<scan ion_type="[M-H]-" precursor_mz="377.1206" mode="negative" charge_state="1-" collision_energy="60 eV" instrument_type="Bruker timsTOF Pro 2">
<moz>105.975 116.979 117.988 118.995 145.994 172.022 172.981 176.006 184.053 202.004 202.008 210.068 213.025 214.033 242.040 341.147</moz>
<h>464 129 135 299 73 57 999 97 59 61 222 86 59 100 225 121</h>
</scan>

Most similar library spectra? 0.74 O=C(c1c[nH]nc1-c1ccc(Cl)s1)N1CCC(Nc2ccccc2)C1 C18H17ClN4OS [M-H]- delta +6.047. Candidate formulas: C11H22F3N4O5P (-0.3 ppm), C18H23ClN4OS (-0.6 ppm), C12H24F2N2O7S (+1.7 ppm), C13H17F3N6O4 (+4.1 ppm); 132 CHNOPSFCl formulas within 10 ppm. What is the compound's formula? C18H23ClN4OS. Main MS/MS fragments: 242.040 C12H8N3OS-, 202.008 C9H4N3OS-, 172.981 C8HN2OS-. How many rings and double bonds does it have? 9. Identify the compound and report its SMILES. O=C(c1c[nH]nc1-c1ccc(Cl)s1)N1CCC(CN2CCCCC2)C1.
